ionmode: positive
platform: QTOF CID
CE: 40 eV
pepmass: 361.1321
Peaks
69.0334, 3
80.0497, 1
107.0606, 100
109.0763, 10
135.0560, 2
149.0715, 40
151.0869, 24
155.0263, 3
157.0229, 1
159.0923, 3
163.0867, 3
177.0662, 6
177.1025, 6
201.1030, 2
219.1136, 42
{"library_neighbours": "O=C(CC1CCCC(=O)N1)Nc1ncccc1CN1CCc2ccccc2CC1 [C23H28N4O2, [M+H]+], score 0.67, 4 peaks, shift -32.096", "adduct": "[M+H]+", "formula": "C19H21ClN2O3", "precursor_ion": "C19H22ClN2O3+", "fragments": "219.1136 C12H15N2O2+, 177.1025 C10H13N2O+, 177.0662 C9H9N2O2+, 155.0263 C8H8ClO+, 151.0869 C8H11N2O+, 149.0715 C8H9N2O+, 109.0763 C6H9N2+, 107.0606 C6H7N2+", "smiles": "CC(=O)Nc1ccc(NC(=O)CCCOc2ccc(Cl)cc2C)cc1", "name": "4-(4-chloro-2-methylphenoxy)-N-(4-acetamidophenyl)butanamide"}
